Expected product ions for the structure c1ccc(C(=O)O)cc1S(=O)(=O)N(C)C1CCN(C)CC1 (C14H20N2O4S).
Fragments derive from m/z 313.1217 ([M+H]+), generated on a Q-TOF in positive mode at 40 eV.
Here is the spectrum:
70.065	22
96.081	6
98.097	100
Collision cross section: 169.4
